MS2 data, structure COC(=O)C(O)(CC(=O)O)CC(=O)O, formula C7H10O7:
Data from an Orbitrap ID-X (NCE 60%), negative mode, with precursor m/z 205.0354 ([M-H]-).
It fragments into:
peak_mz,Int.,ion
41.0029,1.000,C2HO-
43.0186,0.097,C2H3O-
57.0342,0.277,C3H5O-
58.0057,0.060,C2H2O2-
59.0134,0.049,C2H3O2-
67.0186,0.840,C4H3O-
73.0291,0.182,C3H5O2-
83.0135,0.053,C4H3O2-
87.0084,0.830,C3H3O3-
111.0085,0.828,C5H3O3-
